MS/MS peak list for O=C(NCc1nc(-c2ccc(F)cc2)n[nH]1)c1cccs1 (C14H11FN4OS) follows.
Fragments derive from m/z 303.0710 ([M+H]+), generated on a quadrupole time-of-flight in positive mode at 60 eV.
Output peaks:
strong (>30%): 110.990 [C5H3OS+]
medium (5-30%): 82.995 [C4H3S+] 122.040
weak (<5%): 112.986
